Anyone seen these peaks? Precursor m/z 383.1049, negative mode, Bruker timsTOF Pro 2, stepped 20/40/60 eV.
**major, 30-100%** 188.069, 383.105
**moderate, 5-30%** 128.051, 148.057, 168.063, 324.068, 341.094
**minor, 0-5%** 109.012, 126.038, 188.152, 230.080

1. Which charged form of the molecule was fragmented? [M-H]-
2. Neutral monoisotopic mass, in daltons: 384.1119
3. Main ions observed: 324.068 C16H13F3NOS-; 188.069 C9H9F3N-; 168.063 C9H8F2N-
4. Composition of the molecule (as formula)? C18H19F3N2O2S
5. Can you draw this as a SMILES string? C(CC(=O)Nc1cccc(CCC(F)(F)F)c1)(NC(C)=O)c1cccs1
6. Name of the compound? 3-acetamido-3-(thiophen-2-yl)-N-[3-(3,3,3-trifluoropropyl)phenyl]propanamide
